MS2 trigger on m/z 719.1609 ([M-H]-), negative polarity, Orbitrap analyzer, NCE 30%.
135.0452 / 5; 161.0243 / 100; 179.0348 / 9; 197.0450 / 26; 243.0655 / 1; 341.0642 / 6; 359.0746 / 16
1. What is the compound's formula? C36H32O16
2. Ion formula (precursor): C36H31O16-
3. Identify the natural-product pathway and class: Shikimates and Phenylpropanoids; Lignans
4. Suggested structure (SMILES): c1cc(O)c(O)cc1C1C(C(=O)OC(Cc2ccc(O)c(O)c2)C(=O)O)C(C(=O)OC(Cc2ccc(O)c(O)c2)C(=O)O)C1c1ccc(O)c(O)c1
5. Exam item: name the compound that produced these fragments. Sagerinic acid
